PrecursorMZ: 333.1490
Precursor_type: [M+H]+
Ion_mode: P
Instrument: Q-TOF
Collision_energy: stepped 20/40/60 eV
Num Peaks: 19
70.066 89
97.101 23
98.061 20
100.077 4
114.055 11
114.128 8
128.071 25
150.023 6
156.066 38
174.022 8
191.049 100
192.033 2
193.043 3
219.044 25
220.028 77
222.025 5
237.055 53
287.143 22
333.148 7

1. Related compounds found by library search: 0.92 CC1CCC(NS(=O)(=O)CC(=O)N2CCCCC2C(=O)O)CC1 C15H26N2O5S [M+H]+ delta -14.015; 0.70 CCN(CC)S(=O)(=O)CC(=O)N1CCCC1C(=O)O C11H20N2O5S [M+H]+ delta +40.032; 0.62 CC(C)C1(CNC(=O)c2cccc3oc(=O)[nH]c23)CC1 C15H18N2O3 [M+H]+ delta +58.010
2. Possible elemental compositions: C14H24N2O5S (+3.4 ppm), C12H21FN6O2S (-4.1 ppm), C13H26ClFO6 (+4.6 ppm), C10H15F3N10 (-4.8 ppm), C17H20F4O2 (+5.4 ppm); 56 CHNOPSFCl formulas within 10 ppm
3. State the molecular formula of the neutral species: C14H24N2O5S
4. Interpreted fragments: 237.055 C7H13N2O5S+, 220.028 C7H10NO5S+, 219.044 C7H11N2O4S+, 156.066 C7H10NO3+, 70.066 C4H8N+
5. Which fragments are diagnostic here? 70.066 = pyrrolinium (proline/pyrrolidine immonium)
6. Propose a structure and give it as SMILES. CC1CCC(NS(=O)(=O)CC(=O)N2CCCC2C(=O)O)CC1
